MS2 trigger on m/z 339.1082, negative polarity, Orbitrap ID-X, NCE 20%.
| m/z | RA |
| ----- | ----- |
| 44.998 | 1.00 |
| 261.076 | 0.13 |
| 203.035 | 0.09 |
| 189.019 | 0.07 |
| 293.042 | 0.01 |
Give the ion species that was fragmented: [M+HCOO]-
Neutral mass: 294.1103
Elemental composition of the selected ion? C16H19O8-
Neutral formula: C15H18O6
What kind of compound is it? Phenylpropanoids and polyketides / Coumarins and derivatives
NP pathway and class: Shikimates and Phenylpropanoids > Coumarins > Simple coumarins
Exam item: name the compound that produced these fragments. Angelitriol
Any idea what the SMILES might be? COc1cc2oc(=O)ccc2cc1C(O)C(O)C(C)(C)O
